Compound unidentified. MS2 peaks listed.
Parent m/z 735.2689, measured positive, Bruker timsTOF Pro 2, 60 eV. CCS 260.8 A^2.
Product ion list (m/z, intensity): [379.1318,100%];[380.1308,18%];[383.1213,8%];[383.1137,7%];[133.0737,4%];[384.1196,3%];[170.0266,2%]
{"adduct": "[2M+Na]+", "formula": "C16H24N2O5S", "smiles": "COc1cc(OC)ccc1CNC(=O)CC1CS(=O)(=O)CCN1C"}
